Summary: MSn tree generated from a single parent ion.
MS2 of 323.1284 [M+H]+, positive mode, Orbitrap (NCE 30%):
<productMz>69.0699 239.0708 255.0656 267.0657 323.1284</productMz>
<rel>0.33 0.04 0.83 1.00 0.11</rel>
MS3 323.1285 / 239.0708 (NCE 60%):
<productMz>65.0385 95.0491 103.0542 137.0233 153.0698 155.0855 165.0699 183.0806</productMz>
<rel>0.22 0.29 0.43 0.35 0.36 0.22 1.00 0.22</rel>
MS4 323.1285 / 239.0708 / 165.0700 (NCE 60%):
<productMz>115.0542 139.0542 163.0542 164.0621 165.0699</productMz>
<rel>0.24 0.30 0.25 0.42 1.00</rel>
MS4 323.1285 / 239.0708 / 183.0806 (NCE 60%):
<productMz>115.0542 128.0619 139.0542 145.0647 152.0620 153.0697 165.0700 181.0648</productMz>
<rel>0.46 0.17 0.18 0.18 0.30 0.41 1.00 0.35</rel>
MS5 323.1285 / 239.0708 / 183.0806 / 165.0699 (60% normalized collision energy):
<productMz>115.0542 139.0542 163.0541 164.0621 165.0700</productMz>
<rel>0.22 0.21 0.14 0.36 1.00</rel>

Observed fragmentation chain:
C20H19O4+, minus C5H8O gives C15H11O3+, minus C2O2 gives C13H11O+, minus H2O gives C13H9+
Elemental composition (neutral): C20H18O4. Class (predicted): Isoflav-2-enes. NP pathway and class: Shikimates and Phenylpropanoids; Isoflavonoids. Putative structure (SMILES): CC(C)=CCc1cc(-c2coc3cc(O)ccc3c2=O)ccc1O. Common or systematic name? Neobavaisoflavone. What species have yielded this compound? Cullen corylifolium, Erythrina sigmoidea, Erythrina latissima.
